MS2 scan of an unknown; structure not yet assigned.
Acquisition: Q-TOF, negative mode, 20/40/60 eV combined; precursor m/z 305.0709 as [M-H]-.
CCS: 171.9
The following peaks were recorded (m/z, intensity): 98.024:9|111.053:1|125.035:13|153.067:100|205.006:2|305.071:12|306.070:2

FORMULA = C15H15ClN2O3
SMILES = O=C1CC(N(C(=O)Cc2ccc(Cl)cc2)C2CC2)C(=O)N1
